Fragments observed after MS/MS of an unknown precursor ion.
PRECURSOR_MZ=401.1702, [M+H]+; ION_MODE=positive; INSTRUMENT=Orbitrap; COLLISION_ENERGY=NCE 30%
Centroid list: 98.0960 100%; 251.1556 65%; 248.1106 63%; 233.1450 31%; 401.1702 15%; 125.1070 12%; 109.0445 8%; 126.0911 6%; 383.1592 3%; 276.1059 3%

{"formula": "C22H25FN2O2S", "name": "N-[(3-FLUOROPHENYL)METHYL]-3-METHYL-1-[2-(PHENYLSULFANYL)ACETYL]PIPERIDINE-3-CARBOXAMIDE", "smiles": "CC1(C(=O)NCc2cccc(F)c2)CCCN(C(=O)CSc2ccccc2)C1"}
